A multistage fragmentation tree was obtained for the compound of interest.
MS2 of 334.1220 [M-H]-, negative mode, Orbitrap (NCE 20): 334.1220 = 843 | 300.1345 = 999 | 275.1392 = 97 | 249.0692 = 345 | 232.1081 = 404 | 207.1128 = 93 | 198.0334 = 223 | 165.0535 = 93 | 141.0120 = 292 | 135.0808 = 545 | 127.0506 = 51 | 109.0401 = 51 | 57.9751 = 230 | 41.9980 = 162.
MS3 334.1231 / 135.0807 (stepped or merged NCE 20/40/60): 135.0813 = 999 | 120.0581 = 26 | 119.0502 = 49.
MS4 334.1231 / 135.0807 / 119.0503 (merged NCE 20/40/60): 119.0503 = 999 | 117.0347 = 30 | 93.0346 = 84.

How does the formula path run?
C16H20N3O3S-, minus C7H9N3O2S gives C9H11O-, minus CH4 gives C8H7O-
FORMULA	C16H21N3O3S
SMILES	CC(C)c1ccc(OCC(=O)NNC(=S)NC(=O)C2CC2)cc1
